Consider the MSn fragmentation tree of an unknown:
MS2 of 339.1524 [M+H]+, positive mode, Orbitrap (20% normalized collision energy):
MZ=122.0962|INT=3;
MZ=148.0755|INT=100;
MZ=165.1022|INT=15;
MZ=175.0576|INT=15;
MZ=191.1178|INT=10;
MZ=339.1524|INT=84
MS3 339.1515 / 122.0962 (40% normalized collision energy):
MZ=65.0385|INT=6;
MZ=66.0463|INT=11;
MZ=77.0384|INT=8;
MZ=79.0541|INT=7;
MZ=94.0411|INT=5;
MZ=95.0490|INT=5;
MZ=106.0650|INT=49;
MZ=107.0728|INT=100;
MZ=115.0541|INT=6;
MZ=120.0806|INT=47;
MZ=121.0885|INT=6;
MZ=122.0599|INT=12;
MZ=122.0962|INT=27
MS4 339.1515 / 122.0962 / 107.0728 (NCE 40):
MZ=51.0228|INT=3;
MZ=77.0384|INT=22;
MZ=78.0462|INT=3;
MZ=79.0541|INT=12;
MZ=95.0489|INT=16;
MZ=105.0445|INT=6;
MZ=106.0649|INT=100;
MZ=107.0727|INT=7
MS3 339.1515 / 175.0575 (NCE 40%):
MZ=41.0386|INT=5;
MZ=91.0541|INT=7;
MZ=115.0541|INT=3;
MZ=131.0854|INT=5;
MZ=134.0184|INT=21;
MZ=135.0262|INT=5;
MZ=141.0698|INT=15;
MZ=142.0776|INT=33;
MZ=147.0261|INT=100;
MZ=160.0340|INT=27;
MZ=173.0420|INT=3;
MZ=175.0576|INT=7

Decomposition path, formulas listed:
C20H23N2OS+, minus C12H11NOS gives C8H12N+, minus CH3 gives C7H9N+
C20H23N2OS+, minus C9H12N2O gives C11H11S+
{"formula": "C20H22N2OS", "smiles": "CC(Cc1csc2ccccc12)NC(=O)c1cccc(N(C)C)c1"}
